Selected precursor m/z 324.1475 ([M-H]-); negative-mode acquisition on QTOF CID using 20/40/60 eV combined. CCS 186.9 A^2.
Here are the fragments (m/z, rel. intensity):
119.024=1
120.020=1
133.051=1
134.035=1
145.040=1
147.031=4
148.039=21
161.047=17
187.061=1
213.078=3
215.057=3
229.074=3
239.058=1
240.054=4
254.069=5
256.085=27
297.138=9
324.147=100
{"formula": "C17H19N5O2", "smiles": "Cc1noc2ncnc(NCc3ccnc(OC4CCCC4)c3)c12", "name": "N-{[2-(cyclopentyloxy)pyridin-4-yl]methyl}-3-methyl-[1,2]oxazolo[5,4-d]pyrimidin-4-amine"}
